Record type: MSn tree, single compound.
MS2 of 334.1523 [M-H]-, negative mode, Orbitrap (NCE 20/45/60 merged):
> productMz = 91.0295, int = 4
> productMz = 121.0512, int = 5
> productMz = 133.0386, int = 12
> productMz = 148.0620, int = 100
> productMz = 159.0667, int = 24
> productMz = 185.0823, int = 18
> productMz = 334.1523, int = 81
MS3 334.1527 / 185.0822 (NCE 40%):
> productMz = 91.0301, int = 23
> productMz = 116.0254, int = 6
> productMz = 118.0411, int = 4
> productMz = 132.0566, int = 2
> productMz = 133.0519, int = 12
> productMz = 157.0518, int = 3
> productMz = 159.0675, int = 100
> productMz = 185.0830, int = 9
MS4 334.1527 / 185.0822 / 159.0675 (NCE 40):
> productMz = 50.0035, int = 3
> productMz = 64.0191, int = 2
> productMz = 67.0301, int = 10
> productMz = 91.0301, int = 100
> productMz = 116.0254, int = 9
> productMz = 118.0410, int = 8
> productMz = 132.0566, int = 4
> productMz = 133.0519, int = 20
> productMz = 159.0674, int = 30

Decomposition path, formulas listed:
C16H16N9-, minus C6H7N5 gives C10H9N4-, minus C2H2 gives C8H7N4-
formula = C16H17N9
smiles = Cn1cnc2c(N3CCN(c4ncnc5cc[nH]c45)CC3)ncnc21
